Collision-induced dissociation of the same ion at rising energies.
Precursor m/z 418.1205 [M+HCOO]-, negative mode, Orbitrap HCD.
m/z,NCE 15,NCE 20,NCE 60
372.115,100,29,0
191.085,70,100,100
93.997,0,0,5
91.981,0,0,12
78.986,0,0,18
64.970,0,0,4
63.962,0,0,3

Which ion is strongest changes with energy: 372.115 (C16H23ClN3O3S-) at the low end, 191.085 (C7H15N2O2S-) at the high end.
MS2 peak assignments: 372.115 C16H23ClN3O3S-, 191.085 C7H15N2O2S-, 91.981 CH2NO2S-, 78.986 CH3O2S-. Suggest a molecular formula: C16H24ClN3O3S. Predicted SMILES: CS(=O)(=O)NCC1CCCCN1C(=O)NCCc1ccc(Cl)cc1.
